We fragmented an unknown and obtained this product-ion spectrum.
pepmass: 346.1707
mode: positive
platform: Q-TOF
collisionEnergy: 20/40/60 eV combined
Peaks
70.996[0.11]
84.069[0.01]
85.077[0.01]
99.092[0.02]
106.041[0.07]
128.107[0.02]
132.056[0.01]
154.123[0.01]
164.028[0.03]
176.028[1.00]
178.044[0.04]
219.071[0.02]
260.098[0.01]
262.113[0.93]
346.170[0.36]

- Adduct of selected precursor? [M+H]+
- Molecular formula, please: C17H23N5OS
- Inferred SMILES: CC(C)CC(=O)N1CCN(Cc2csc(-c3ncccn3)n2)CC1
- Name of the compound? 3-methyl-1-(4-{[2-(pyrimidin-2-yl)-1,3-thiazol-4-yl]methyl}piperazin-1-yl)butan-1-one
